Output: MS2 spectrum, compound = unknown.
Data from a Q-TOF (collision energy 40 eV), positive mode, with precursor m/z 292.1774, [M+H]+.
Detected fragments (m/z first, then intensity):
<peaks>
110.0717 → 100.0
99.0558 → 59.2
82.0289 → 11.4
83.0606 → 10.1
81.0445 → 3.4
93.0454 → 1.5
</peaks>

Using [M+H]+, the arithmetic 292.1774 - 1.0073 gives 291.1701 Da for M.
Mass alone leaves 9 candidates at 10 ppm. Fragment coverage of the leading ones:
C11H22FN5O3 -1.9 ppm, 100%
C14H21N5O2 +2.1 ppm, 100%
C12H26N3O3P -3.6 ppm, 99%
C9H22ClN9 +5.0 ppm, 99%
Tie-break: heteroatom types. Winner C14H21N5O2 (+2.1 ppm, RDBE 7); runner-up C11H22FN5O3 needs more element kinds.
Fragment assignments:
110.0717 C5H8N3+, loss of C9H14N2O2
99.0558 C4H7N2O+, loss of C10H15N3O
83.0606 C4H7N2+, loss of C10H15N3O2
82.0289 C4H4NO+, loss of C10H18N4O
81.0445 C4H5N2+, loss of C10H17N3O2
For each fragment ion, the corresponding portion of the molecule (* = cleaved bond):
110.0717 *C(C)Nc1cnn(*)c1
99.0558 *Nc1cc(C)no1
82.0289 *c1cc(C)no1
Matched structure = 2-[(1-tert-butyl-1H-pyrazol-4-yl)amino]-N-(3-methyl-1,2-oxazol-5-yl)propanamide, C14H21N5O2, Cc1cc(NC(=O)C(C)Nc2cnn(C(C)(C)C)c2)on1
